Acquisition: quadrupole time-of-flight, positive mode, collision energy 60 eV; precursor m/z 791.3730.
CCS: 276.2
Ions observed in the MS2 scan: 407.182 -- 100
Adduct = [2M+Na]+
Formula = C19H24N6O3
Precursor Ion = C38H48N12NaO6+
Rdbe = 11
